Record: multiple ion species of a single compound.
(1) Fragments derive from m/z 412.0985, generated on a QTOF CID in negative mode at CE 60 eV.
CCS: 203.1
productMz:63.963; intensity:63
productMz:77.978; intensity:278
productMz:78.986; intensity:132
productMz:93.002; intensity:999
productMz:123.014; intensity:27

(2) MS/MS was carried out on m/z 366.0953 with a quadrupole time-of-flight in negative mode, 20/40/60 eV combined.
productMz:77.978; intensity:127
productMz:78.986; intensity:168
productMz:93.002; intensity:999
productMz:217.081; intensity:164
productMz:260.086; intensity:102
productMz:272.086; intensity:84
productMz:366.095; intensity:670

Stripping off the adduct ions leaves 367.1003 from 412.0985 as [M+HCOO]-; 367.1026 from 366.0953 as [M-H]-.
1. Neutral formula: C16H21N3O3S2
2. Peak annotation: from the [M+HCOO]- precursor, 93.002 C2H5O2S-; 78.986 CH3O2S-; 77.978 CH2O2S-; 63.963 O2S-
3. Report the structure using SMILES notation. c1(C2CCN(C(=O)NCCS(C)(=O)=O)CC2)nc2ccccc2s1
